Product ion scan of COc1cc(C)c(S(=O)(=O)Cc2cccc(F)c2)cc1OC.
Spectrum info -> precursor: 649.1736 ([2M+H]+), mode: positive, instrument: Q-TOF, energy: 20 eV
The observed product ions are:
moz <- c(109.0450, 151.0751, 165.0910, 199.0434, 325.0902)
intensity <- c(2, 3, 4, 7, 100)
ann <- c("C7H6F+", "C9H11O2+", NA, NA, "C16H18FO4S+")
